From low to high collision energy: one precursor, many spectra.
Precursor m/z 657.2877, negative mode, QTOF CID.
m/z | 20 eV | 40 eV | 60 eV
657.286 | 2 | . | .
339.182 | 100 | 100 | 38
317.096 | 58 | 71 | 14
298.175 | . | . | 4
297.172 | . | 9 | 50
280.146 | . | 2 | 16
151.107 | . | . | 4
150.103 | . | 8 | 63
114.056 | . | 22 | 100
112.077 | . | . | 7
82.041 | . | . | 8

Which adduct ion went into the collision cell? [2M-H]-. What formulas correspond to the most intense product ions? 114.056 C5H8NO2-. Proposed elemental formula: C16H19N5O3. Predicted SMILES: COc1ccc(CN2CC(C(=O)Nc3n[nH]c(C)n3)CC2=O)cc1. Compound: 1-[(4-methoxyphenyl)methyl]-N-(5-methyl-1H-1,2,4-triazol-3-yl)-5-oxopyrrolidine-3-carboxamide.
